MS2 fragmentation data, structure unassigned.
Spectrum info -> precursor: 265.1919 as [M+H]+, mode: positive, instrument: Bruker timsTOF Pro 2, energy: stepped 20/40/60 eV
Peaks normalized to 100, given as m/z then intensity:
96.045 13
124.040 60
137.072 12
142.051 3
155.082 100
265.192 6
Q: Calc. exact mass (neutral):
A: 264.1838
Q: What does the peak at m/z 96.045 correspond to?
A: C5H6NO+
Q: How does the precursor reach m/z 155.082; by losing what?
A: C8H14
Q: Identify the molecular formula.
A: C15H24N2O2
Q: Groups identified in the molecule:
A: amide
Q: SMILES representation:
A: CCc1nc(C(=O)N(C)C2CCC(CC)CC2)co1
